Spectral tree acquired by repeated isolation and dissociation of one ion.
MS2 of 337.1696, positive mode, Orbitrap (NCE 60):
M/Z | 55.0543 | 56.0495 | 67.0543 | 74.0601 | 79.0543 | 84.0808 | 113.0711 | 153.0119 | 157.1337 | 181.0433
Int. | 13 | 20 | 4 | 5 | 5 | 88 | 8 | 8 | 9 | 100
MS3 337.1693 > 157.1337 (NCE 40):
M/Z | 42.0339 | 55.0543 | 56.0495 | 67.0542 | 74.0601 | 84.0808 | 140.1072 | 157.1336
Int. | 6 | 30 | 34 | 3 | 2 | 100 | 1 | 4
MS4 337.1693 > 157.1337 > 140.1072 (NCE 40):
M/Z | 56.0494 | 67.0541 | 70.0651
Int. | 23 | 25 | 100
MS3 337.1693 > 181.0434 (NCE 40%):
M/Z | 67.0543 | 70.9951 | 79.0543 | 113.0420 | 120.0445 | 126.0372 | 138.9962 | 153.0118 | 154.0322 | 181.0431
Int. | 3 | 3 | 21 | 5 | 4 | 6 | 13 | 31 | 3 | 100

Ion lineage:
C16H25N4O2S+ -(C8H8N2OS)-> C8H17N2O+ -(H3N)-> C8H14NO+
C16H25N4O2S+ -(C8H16N2O)-> C8H9N2OS+
ADDUCT	[M+H]+
FORMULA	C16H24N4O2S
SMILES	CC(=O)N(C)C1CCN(C(=O)Nc2nc3c(s2)CCCC3)CC1
